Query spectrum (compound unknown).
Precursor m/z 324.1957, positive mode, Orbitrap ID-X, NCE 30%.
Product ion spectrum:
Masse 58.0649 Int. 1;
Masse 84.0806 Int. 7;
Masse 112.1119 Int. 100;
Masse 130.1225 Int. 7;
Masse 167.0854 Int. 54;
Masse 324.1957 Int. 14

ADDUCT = [M+H]+
PRECURSOR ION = C21H26NO2+
DIAGNOSTIC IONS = 84.0806 = tetrahydropyridinium (piperidine type)
FORMULA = C21H25NO2
RDBE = 10
CLASS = Diphenylmethanes
SMILES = CCN1CCCC(OC(=O)C(c2ccccc2)c2ccccc2)C1
NAME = piperidolate
